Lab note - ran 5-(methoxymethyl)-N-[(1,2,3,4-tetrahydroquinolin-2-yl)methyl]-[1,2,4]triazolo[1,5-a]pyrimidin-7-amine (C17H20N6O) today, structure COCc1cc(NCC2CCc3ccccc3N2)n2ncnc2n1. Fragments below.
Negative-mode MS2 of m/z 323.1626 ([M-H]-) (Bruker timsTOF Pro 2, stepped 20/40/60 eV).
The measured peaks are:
1) m=83.0361 h=5
2) m=135.0306 h=4
3) m=136.0393 h=13
4) m=163.0497 h=20 C6H5N5O-
5) m=163.0626 h=20 C7H7N4O-
6) m=178.0737 h=56 C7H8N5O-
7) m=323.1631 h=100 C17H19N6O-
Ion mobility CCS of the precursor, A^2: 185.7
